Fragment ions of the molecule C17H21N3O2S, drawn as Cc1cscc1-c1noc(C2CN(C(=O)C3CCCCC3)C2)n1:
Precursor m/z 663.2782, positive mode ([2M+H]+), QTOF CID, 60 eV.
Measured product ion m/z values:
**high (above 30% of base peak)** 222.069 [C10H12N3OS+]
**mid (5-30%)** 206.127 [C11H16N3O+]	193.042 [C9H9N2OS+]	137.043	84.092 [C6H12+]	128.107 [C7H14NO+]	83.086 [C6H11+]	121.065 [C8H9O+]
**low (below 5%)** 225.049	151.033 [C7H7N2S+]
